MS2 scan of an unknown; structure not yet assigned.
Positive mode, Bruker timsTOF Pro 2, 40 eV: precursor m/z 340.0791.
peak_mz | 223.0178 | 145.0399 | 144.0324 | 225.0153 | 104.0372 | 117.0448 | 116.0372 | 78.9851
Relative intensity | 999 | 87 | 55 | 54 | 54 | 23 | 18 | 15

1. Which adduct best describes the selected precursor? [M+H]+
2. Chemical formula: C14H17N3O3S2
3. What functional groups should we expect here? amide, thioether, pyridine, imidazole
4. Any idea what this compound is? 4-{3-methanesulfonylimidazo[1,5-a]pyridine-1-carbonyl}-1,4-thiazepane
5. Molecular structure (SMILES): c1ccc2c(C(=O)N3CCCSCC3)nc(S(C)(=O)=O)n2c1
